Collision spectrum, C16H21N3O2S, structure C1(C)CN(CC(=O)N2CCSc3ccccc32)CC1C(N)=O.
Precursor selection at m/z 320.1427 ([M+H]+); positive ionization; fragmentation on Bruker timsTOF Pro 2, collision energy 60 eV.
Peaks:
112.0762 (100, C6H10NO+), 84.0809 (83, C5H10N+), 141.1028 (57, C7H13N2O+), 83.0495 (42, C5H7O+), 96.0811 (39, C6H10N+), 124.0762 (18, C7H10NO+), 82.0650 (11, C5H8N+), 67.0544 (8, C5H7+), 94.0652 (8, C6H8N+), 81.0575 (8, C5H7N+), 97.0648 (7, C6H9O+), 80.0499 (6, C5H6N+), 98.0604 (5, C5H8NO+), 95.0497 (4, C6H7O+), 79.0544 (4, C6H7+), 69.0701 (3, C5H9+), 68.0499 (3, C4H6N+), 77.0395 (3, C6H5+), 123.0917 (3, C7H11N2+)
CCS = 175.6
